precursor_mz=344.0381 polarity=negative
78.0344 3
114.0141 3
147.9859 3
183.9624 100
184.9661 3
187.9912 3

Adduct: [M-H]-
Calc. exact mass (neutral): 345.0451
Formula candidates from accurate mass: C15H12ClN5OS (+0.8 ppm), C11H11F4NO7 (-5.2 ppm), C17H13Cl2N3O (+5.2 ppm); 111 CHNOPSFCl formulas within 10 ppm
Which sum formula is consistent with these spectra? C15H12ClN5OS
What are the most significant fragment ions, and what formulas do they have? 183.9624 C7H3ClNOS-, 147.9859 C7H2NOS-, 78.0344 C5H4N-
Q: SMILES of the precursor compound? c1cnccc1C(=O)Nc1ccc(Sc2nncn2C)c(Cl)c1
Structure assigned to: N-{3-chloro-4-[(4-methyl-4H-1,2,4-triazol-3-yl)sulfanyl]phenyl}pyridine-4-carboxamide
MS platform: Bruker timsTOF Pro 2
Which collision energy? 60 eV
CCS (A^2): 180.3
